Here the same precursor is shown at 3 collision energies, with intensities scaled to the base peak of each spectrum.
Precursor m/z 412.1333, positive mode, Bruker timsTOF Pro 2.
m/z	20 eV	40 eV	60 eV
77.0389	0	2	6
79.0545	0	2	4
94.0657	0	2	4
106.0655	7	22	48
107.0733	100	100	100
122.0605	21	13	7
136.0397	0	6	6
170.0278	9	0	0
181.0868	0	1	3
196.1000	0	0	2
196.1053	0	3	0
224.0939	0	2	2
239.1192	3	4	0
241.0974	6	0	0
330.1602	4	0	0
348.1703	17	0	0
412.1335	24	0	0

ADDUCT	[M+H]+
FORMULA	C21H21N3O4S
SMILES	Cc1cccc(NS(=O)(=O)c2cc(NC(=O)c3cc(C4CC4)on3)ccc2C)c1
